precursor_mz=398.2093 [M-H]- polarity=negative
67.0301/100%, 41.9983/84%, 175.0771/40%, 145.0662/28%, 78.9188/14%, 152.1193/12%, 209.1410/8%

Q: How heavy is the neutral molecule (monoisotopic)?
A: 399.2158
Q: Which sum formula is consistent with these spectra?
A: C22H29N3O4
Q: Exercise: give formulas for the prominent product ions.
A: 175.0771 C11H11O2-, 152.1193 C8H14N3-, 145.0662 C10H9O-, 67.0301 C3H3N2-, 41.9983 CNO-
Q: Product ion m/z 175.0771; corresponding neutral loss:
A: C11H17N3O2
Q: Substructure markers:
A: 41.9983 = cyanate
Q: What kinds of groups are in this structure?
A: amide; alcohol; methoxy; benzene ring; imidazole
Q: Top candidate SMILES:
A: C(=O)(NC1CC(Cn2ccnc2)CC1O)C1(c2ccc(OC)cc2)CCOCC1
Q: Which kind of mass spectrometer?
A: Orbitrap ID-X
Q: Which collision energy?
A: NCE 60%
